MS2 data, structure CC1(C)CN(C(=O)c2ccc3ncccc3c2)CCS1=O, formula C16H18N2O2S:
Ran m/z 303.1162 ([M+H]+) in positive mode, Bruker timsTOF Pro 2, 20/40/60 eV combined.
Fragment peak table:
- 129.0582 | 826 C9H7N+
- 142.0660 | 51
- 143.0740 | 353
- 156.0819 | 81
- 158.0605 | 55 C10H8NO+
- 174.0557 | 221
- 185.0722 | 70 C11H9N2O+
- 199.0872 | 141 C12H11N2O+
- 211.0877 | 68 C13H11N2O+
- 227.1184 | 78 C14H15N2O+
- 253.1337 | 68 C16H17N2O+
- 303.1169 | 999 C16H19N2O2S+
Ion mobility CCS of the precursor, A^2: 174.0
